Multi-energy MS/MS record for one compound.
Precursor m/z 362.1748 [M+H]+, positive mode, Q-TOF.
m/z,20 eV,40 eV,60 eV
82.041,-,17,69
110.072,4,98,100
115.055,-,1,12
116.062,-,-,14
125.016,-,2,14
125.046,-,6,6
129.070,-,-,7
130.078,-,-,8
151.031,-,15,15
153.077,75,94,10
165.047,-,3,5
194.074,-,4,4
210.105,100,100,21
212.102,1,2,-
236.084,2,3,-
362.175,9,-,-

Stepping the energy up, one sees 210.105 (C12H17ClN+) lose its lead to 110.072 (C5H8N3+).
{"fragments": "210.105 C12H17ClN+; 153.077 C6H9N4O+; 151.031 C9H8Cl+; 125.016 C7H6Cl+; 116.062 C9H8+; 115.055 C9H7+; 110.072 C5H8N3+; 82.041 C3H4N3+", "formula": "C18H24ClN5O", "smiles": "CCn1ncnc1CNC(=O)N1CCC(C)(c2cccc(Cl)c2)CC1"}
